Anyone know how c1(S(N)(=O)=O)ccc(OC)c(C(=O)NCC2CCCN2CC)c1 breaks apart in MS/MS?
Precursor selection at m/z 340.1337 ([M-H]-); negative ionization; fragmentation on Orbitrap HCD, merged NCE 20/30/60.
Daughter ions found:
dominant	156.012 [C6H6NO2S-] 340.132 [C15H22N3O4S-] 79.981 [H2NO2S-]
intermediate	186.023 [C7H8NO3S-] 61.970 [NOS-] 92.050 [C6H6N-]
